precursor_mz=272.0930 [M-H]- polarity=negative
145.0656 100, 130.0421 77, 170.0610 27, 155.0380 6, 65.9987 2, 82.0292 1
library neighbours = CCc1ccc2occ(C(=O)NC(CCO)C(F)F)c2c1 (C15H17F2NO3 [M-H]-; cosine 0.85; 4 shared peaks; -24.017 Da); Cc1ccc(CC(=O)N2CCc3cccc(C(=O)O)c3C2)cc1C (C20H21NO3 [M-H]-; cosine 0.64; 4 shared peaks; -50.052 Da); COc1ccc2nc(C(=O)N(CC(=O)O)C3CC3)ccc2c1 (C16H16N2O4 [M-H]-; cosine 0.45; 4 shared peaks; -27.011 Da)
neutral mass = 273.1001
candidate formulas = C15H15NO4 (+0.6 ppm), C12H16FNO5 (-3.6 ppm), C8H12F5N5 (-3.7 ppm), C16H11N5 (-4.3 ppm), C7H20ClN5O2S (-8.6 ppm); 25 CHNOPSFCl formulas within 10 ppm
formula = C15H15NO4
fragments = 170.0610 C11H8NO-; 145.0656 C10H9O-; 130.0421 C9H6O-
smiles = c1(CC)ccc2occ(C(=O)NC3COC(=O)C3)c2c1
instrument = Bruker timsTOF Pro 2
collision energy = 40 eV
ccs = 178.2
